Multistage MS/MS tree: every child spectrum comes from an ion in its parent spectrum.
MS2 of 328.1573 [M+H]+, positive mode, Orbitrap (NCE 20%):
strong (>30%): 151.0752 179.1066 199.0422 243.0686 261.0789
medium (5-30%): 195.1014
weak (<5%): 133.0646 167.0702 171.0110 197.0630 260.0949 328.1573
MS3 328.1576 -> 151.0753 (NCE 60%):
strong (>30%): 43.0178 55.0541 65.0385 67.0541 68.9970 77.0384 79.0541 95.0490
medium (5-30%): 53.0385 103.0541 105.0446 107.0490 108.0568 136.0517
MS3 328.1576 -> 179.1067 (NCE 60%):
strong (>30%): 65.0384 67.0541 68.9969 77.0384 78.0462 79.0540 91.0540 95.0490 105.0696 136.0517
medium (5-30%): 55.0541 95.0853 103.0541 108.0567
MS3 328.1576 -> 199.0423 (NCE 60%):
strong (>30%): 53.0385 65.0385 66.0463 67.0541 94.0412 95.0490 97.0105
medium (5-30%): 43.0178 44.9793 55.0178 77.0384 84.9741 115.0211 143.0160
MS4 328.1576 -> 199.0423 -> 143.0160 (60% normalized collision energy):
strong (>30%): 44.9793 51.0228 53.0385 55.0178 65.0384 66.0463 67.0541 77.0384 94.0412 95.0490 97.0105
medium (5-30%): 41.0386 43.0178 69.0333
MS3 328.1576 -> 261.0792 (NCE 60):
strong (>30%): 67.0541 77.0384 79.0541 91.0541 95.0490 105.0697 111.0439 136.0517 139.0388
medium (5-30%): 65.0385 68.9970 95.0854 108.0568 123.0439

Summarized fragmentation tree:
C16H26NO4S+ -(C7H15NO2S)-> C9H11O2+
C16H26NO4S+ -(C5H11NO2S)-> C11H15O2+
C16H26NO4S+ -(C7H15NO)-> C9H11O3S+ -(C3H4O)-> C6H7O2S+
{"formula": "C16H25NO4S", "smiles": "CCOc1cc(S(=O)(=O)NC2CCCC2)c(OCC)cc1C"}
